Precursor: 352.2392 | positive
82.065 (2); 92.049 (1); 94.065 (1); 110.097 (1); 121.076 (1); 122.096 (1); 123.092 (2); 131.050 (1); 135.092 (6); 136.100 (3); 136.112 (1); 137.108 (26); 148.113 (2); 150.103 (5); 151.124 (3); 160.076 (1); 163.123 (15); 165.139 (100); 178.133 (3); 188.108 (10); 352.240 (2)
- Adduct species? [M+H]+
- Monoisotopic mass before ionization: 351.2311
- Formula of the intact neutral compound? C22H29N3O
- Precursor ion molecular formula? C22H30N3O+
- Main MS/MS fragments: 165.139 C10H17N2+, 163.123 C10H15N2+, 137.108 C8H13N2+
- Neutral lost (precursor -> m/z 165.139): C12H13NO
- Structure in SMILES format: CCN(CC)c1ccc(CNC2CC3(CCC3)Oc3ccccc32)cn1
- MS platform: Bruker timsTOF Pro 2
- Energy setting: 40 eV
- Collision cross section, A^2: 185.4
